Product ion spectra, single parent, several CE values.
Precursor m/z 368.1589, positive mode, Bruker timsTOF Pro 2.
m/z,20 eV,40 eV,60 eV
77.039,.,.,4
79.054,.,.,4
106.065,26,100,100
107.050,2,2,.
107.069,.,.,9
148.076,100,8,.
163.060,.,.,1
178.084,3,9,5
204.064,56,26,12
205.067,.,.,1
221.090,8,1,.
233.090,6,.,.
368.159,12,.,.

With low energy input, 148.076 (C9H10NO+) is the prominent product ion; with high energy input, 106.065 (C7H8N+) is.
{"adduct": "[M+H]+", "formula": "C18H20F3N3O2", "smiles": "CC(=O)Nc1ccc(CNC(=O)c2cc(C)n(CC(F)(F)F)c2C)cc1"}
